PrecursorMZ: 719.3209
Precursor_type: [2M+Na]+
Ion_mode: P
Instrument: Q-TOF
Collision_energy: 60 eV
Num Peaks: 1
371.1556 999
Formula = C16H23F3N2O3
